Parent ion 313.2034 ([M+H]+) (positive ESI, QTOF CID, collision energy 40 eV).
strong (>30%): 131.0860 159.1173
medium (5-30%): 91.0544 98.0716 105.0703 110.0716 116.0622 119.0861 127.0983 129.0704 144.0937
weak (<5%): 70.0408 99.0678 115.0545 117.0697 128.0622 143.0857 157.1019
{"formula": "C18H24N4O", "precursor_ion": "C18H25N4O+", "name": "1-(3,5-dimethylphenyl)-N-[(4-ethyl-4H-1,2,4-triazol-3-yl)methyl]cyclobutane-1-carboxamide", "smiles": "CCn1cnnc1CNC(=O)C1(c2cc(C)cc(C)c2)CCC1"}
